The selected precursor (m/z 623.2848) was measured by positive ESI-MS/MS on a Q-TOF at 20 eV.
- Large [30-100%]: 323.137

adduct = [2M+Na]+
formula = C17H20N2O3
precursor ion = C34H40N4NaO6+
fragments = 323.137 C17H20N2NaO3+
rdbe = 9
